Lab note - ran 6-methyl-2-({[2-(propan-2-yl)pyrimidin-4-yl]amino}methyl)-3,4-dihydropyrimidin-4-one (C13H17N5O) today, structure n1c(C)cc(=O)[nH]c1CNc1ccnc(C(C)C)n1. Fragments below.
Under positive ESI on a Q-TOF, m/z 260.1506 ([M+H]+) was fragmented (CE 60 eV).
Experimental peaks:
**+++, above 30% of base peak** 81.0455 [C4H5N2+] 95.0608 [C5H7N2+] 96.0448 105.0453 [C6H5N2+] 121.0772 [C7H9N2+] 122.0714 [C6H8N3+] 124.0643 150.1032 [C8H12N3+]
**++, 5-30%** 78.0349 84.0454 107.0602 [C6H7N2+] 133.0661 134.0729 [C7H8N3+] 135.0813 174.0679
CCS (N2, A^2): 165.2
